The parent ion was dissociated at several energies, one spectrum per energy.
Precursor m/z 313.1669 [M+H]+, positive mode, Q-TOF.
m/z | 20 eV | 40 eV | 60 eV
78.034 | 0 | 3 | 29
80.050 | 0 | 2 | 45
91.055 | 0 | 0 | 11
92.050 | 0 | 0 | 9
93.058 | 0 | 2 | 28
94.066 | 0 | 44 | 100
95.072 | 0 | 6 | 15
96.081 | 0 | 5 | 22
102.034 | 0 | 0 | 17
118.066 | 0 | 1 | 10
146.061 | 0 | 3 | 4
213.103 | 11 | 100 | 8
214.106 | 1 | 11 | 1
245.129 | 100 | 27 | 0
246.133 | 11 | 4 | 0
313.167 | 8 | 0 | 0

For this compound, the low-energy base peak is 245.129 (C14H17N2O2+) and the high-energy base peak is 94.066 (C6H8N+).
Question: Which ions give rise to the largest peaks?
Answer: 245.129 C14H17N2O2+, 213.103 C13H13N2O+, 102.034 C7H4N+, 96.081 C6H10N+, 94.066 C6H8N+, 93.058 C6H7N+, 91.055 C7H7+, 80.050 C5H6N+
Question: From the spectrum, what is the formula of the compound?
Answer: C17H20N4O2
Question: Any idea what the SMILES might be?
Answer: COC1CC(c2ncc[nH]2)N(CCOc2ccc(C#N)cc2)C1
